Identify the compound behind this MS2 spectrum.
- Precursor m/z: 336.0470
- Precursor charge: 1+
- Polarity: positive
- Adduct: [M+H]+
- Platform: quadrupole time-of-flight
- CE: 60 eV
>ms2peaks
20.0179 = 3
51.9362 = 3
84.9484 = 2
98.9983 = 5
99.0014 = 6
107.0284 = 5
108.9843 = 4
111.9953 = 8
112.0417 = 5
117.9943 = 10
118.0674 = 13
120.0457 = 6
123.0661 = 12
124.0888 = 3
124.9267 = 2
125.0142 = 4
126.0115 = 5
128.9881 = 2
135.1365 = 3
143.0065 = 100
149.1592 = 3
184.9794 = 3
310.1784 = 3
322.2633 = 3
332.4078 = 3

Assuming [M+H]+, subtracting the adduct gives 336.0470 - 1.0073 = 335.0397 Da for the neutral.
Elemental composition C13H15ClFNO4S (+0.9 ppm, RDBE 6), picked from 96 formulas within 10 ppm.
Breaking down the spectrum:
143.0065 C7H5ClF+, loss of C6H11NO4S
125.0142 C7H6Cl+, loss of C6H10FNO4S; chlorobenzyl
118.0674 C5H12NS+, loss of C8H4ClFO4
108.9843 C6H2Cl+, loss of C7H14FNO4S
107.0284 C7H4F+, loss of C6H12ClNO4S
For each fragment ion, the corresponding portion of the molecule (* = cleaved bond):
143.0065 *Cc1c(F)cccc1Cl
125.0142 *Cc1c(*)cccc1Cl
108.9843 *c1cccc(Cl)c1*
107.0284 *Cc1c(*)cccc1F
Note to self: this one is O=C(O)C1CCCCN1S(=O)(=O)Cc1c(F)cccc1Cl, C13H15ClFNO4S.
